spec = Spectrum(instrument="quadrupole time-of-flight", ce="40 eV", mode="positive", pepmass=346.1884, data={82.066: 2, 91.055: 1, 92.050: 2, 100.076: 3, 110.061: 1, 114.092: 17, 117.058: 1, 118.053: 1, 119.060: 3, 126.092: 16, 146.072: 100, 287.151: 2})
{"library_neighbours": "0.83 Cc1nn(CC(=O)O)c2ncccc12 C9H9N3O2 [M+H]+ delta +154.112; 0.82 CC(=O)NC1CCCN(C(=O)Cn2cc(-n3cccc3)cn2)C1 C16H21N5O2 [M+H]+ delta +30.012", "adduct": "[M+H]+", "neutral_mass": "345.1801", "formula": "C17H23N5O3", "fragments": "146.072 C8H8N3+, 126.092 C7H12NO+, 114.092 C6H12NO+", "smiles": "CNC(=O)C1(COC)CCCN1C(=O)Cn1nc(C)c2cccnc21", "name": "2-(methoxymethyl)-N-methyl-1-(2-{3-methyl-1H-pyrazolo[3,4-b]pyridin-1-yl}acetyl)pyrrolidine-2-carboxamide"}
